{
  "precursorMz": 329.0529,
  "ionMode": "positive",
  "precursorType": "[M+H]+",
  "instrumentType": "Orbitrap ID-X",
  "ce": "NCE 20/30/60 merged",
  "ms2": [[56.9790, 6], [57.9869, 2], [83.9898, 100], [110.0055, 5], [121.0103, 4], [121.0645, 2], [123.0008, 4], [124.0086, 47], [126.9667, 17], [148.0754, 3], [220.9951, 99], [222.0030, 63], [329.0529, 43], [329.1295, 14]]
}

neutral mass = 328.0453
candidate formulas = C22H10ClF (+0.4 ppm), C15H12N4OS2 (+1.1 ppm), C11H15ClF2N2O3S (-1.1 ppm), C8H9F4N6O2P (-1.4 ppm); 55 CHNOPSFCl formulas within 5 ppm
formula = C15H12N4OS2
groups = benzene ring, thiophene
smiles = Cc1ccc(OCc2nnc3sc(-c4cccs4)nn23)cc1
